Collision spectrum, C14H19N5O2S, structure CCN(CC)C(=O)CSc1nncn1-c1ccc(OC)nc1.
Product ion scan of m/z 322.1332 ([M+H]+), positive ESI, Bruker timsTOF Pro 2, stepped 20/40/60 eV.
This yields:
249.045 [100] = C10H9N4O2S+, 167.028 [40], 221.050 [14] = C9H9N4OS+, 322.133 [8] = C14H20N5O2S+, 152.004 [8], 251.041 [5], 177.078 [4] = C8H9N4O+, 118.069 [2] = C5H12NS+
Ion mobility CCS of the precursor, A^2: 176.2
